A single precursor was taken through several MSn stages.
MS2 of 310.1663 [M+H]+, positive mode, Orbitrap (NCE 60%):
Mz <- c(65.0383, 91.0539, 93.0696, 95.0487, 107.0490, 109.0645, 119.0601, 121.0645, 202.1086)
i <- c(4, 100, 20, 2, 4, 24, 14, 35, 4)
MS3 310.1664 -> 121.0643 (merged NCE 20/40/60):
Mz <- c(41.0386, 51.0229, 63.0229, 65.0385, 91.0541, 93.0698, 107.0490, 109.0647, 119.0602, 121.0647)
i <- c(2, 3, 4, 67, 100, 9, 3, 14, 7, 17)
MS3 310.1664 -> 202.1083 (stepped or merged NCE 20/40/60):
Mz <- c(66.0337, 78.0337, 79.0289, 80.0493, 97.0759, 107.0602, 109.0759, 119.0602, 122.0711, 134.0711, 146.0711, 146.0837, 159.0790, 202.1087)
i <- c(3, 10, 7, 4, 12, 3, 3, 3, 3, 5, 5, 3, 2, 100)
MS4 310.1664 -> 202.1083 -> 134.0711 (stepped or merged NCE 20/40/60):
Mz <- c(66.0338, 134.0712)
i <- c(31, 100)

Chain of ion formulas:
C17H20N5O+ -(C9H11N5)-> C8H9O+
C17H20N5O+ -(C7H8O)-> C10H12N5+
Deduce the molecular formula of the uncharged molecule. C17H19N5O
Write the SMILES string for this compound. COc1ccccc1CNc1cc(-n2nc(C)cc2C)ncn1
Name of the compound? 6-(3,5-dimethyl-1H-pyrazol-1-yl)-N-[(2-methoxyphenyl)methyl]pyrimidin-4-amine
